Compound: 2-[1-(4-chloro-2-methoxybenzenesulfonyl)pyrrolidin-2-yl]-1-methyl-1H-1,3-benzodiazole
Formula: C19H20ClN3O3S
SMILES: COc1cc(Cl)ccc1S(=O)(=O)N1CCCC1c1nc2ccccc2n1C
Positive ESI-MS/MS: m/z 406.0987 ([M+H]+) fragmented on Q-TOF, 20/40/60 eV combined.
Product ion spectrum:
strong (>30%): 406.100
medium (5-30%): 111.001 133.077 157.006 157.077 172.100 173.107 185.109 204.973 274.031
weak (<5%): 77.040 113.016 146.085 159.093 170.085 171.092
CCS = 190.0
